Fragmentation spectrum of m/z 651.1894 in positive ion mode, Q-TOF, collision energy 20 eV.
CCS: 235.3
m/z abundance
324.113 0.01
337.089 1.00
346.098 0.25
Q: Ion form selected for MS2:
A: [2M+Na]+
Q: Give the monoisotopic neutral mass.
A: 314.0991
Q: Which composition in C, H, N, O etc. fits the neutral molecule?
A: C13H13F3N4O2
Q: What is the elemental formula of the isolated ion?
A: C26H26F6N8NaO4+
